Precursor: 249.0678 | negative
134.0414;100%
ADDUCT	[M-H]-
FORMULA	C12H11FN2O3
FRAGMENTS	134.0414 C8H5FN-
RDBE	8
SMILES	O=C(O)CCNC(=O)c1cc2c(F)cccc2[nH]1
INSTRUMENT	Bruker timsTOF Pro 2
COLLISION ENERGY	40 eV
CCS	161.5
